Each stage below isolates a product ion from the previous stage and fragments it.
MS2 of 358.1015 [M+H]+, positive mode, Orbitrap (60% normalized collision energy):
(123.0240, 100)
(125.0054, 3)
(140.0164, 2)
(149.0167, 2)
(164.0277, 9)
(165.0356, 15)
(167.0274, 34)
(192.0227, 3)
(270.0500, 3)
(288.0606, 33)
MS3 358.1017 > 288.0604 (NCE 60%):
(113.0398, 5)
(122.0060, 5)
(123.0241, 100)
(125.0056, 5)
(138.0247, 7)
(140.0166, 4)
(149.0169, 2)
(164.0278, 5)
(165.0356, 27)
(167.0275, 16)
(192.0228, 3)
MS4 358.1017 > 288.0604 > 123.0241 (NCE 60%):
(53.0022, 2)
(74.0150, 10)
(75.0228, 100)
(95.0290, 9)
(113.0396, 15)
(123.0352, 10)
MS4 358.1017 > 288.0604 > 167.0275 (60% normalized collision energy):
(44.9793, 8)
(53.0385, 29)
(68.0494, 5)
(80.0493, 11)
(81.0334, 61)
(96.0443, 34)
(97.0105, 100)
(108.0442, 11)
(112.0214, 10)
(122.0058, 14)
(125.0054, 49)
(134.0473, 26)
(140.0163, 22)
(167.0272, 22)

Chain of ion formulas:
C18H17FN3O2S+ -(C4H6O)-> C14H11FN3OS+ -(C7H7N3S)-> C7H4FO+
What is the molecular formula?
C18H16FN3O2S
Give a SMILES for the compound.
CCCC(=O)Nc1nc2ccc(NC(=O)c3ccccc3F)cc2s1
What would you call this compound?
N-[2-(butyrylamino)-1,3-benzothiazol-6-yl]-2-fluorobenzamide
